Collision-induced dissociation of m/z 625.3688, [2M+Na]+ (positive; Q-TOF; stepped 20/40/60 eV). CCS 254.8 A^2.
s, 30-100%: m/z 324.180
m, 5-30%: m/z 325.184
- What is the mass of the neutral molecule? 301.1903
- Determine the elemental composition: C16H23N5O
- Which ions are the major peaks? 324.180 C16H23N5NaO+
